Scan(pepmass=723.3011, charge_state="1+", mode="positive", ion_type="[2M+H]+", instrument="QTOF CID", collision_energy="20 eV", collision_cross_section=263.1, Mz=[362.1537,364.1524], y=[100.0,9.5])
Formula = C18H23N3O3S
